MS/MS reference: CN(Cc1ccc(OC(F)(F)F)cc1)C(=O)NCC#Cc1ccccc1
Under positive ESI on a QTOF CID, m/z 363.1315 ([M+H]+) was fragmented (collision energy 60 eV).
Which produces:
TALL:
175.0374
MEDIUM:
68.9950 109.0457
SHORT:
83.0295
